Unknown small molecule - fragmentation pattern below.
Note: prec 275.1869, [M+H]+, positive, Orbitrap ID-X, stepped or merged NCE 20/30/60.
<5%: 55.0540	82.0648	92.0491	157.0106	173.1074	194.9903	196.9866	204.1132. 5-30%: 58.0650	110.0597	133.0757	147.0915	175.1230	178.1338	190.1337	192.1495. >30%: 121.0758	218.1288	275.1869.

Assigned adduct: [M+H]+. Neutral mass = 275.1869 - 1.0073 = 274.1796 Da.
For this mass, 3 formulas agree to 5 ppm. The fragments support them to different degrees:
C15H22N4O +1.0 ppm, 97%
C15H30S2 +2.7 ppm, 1%
C12H23FN4O2 -3.2 ppm, 8%
Of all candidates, C15H22N4O explains the product ions best (+1.0 ppm, RDBE 7).
Which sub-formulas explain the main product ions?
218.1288 C12H16N3O+, loss of C3H7N
192.1495 C11H18N3+, loss of C4H5NO
175.1230 C11H15N2+, loss of C4H8N2O
147.0915 C9H11N2+, loss of C6H12N2O
121.0758 C7H9N2+, loss of C8H14N2O
We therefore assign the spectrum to Cc1cccc(N2CCC(NC(=O)NC3CC3)CC2)n1, a compound of formula C15H22N4O.
